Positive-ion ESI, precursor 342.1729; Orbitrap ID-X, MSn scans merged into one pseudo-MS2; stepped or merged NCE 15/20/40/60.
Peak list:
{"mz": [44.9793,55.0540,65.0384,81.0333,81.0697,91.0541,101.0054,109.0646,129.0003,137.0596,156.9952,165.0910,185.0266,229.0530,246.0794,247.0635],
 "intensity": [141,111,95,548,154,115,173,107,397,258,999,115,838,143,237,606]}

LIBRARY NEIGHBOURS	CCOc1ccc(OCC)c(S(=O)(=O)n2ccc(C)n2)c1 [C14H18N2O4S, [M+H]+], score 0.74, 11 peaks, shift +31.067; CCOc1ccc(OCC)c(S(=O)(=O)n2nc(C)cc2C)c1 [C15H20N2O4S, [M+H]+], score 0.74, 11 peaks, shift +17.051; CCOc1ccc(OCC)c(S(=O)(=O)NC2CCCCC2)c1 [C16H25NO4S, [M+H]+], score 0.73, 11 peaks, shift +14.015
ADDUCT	[M+H]+
NEUTRAL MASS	341.1661
FORMULA	C17H27NO4S
FRAGMENTS	185.0266 C8H9O3S+; 137.0596 C8H9O2+; 129.0003 C5H5O2S+
SMILES	CCOc1ccc(OCC)c(S(=O)(=O)NC2CCCCCC2)c1
NAME	N-cycloheptyl-2,5-diethoxybenzenesulfonamide
